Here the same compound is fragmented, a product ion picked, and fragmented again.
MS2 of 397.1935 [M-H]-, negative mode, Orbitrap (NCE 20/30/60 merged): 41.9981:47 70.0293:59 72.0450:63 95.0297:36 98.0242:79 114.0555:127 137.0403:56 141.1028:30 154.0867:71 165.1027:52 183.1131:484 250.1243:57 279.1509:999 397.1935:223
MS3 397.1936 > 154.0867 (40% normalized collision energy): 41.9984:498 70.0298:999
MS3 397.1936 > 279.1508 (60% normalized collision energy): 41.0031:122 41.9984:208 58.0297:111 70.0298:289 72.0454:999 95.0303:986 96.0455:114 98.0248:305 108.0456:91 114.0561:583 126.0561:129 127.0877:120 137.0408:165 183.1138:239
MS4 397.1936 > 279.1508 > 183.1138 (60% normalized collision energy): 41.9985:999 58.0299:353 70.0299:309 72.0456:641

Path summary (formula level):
C23H26FN2O3- -(C15H14FNO)-> C8H12NO2-
formula: C23H27FN2O3
smiles: CC(O)(CNC(=O)C1CCCN(C(=O)Cc2ccccc2)C1)c1ccc(F)cc1
